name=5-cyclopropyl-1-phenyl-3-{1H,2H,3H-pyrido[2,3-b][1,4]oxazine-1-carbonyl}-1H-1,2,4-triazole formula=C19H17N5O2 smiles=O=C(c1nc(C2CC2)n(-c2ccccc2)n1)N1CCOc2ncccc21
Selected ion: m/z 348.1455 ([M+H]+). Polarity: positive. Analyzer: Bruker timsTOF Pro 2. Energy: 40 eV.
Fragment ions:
77.040 (int. 0.04) = C6H5+; 89.040 (int. 0.02); 117.046 (int. 0.20) = C7H5N2+; 145.041 (int. 0.06) = C8H5N2O+; 186.104 (int. 0.02) = C11H12N3+; 212.083 (int. 1.00) = C12H10N3O+; 230.093 (int. 0.04)
Collision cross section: 189.7
